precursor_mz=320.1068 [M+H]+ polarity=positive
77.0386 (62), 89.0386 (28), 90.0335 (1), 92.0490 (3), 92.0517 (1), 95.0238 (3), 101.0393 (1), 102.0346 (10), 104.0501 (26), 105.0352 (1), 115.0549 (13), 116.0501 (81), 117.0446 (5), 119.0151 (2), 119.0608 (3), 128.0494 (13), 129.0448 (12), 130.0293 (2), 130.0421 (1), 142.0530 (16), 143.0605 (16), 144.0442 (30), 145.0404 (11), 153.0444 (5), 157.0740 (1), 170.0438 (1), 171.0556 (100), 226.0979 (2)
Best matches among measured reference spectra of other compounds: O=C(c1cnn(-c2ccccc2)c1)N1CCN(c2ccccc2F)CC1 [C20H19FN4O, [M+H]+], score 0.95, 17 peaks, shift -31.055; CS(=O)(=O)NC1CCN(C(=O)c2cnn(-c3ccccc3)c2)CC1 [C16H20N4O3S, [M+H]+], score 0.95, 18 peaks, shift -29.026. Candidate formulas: C23H13NO (-0.6 ppm), C15H17N3O3S (+1.4 ppm), C14H22ClNO3S (-4.3 ppm), C9H20Cl2FN5O2 (+5.4 ppm), C10H15F2N7OS (-9.9 ppm); 60 CHNOPSFCl formulas within 10 ppm. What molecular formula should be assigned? C15H17N3O3S. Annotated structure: CN(C(=O)c1cnn(-c2ccccc2)c1)C1CCS(=O)(=O)C1. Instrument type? Bruker timsTOF Pro 2. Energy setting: 60 eV. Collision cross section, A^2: 176.7.
